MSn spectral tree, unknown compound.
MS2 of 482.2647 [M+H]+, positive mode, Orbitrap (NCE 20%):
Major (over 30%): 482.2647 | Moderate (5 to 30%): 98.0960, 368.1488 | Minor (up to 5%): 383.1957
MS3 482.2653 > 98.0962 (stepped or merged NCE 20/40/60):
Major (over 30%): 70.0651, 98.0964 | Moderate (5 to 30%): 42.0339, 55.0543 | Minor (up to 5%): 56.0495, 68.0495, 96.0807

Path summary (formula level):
C27H36N3O5+ -(C21H24N2O5)-> C6H12N+
{"formula": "C27H35N3O5", "smiles": "CCC(=O)N1CCOc2c(cc(-c3cc(OC)cc(OC)c3)cc2C(=O)NC2CCCN(C)C2)C1"}
